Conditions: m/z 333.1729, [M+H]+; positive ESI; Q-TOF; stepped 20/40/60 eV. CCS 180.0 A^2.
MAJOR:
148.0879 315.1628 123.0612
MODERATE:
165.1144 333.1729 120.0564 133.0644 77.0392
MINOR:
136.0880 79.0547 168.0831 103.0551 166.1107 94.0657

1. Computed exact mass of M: 332.1649
2. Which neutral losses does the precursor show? H2O (water) to 315.1628
3. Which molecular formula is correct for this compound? C17H21FN4O2
4. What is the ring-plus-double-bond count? 9
5. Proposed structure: C1(CNC(=O)Cc2cc(C)ccc2F)CC(c2nnc[nH]2)CC1O
